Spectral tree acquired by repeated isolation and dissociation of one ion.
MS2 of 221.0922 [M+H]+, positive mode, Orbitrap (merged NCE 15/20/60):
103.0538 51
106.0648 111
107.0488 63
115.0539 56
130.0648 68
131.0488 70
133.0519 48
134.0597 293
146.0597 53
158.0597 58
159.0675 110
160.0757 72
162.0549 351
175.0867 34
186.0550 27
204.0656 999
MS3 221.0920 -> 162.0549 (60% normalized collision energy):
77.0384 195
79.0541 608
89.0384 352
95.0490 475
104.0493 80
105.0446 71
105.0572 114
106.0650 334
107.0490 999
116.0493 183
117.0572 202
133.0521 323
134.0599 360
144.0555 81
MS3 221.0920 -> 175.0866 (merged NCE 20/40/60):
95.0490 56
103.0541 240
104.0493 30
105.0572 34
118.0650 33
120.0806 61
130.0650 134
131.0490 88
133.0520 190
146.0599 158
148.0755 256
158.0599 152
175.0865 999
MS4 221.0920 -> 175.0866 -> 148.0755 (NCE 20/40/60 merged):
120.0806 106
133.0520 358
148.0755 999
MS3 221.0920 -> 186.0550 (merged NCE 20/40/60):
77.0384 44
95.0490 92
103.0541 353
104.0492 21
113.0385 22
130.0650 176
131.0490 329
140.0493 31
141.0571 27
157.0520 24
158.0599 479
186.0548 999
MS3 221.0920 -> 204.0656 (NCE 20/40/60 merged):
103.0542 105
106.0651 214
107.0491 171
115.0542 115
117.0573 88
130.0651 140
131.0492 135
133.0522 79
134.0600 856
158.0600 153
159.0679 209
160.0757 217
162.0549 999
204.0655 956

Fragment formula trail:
C11H13N2O3+ -(C2H5NO)-> C9H8NO2+
C11H13N2O3+ -(CH2O2)-> C10H11N2O+ -(CHN)-> C9H10NO+
C11H13N2O3+ -(H5NO)-> C11H8NO2+
C11H13N2O3+ -(H3N)-> C11H10NO3+
1. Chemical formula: C11H12N2O3
2. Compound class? Indoles and derivatives / Tryptamines and derivatives
3. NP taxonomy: Amino acids and Peptides > Small peptides > Aminoacids
4. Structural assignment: c1(O)ccc2[nH]cc(CC(N)C(=O)O)c2c1
5. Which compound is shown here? 5-hydroxy-L-tryptophan
6. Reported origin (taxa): Homo sapiens
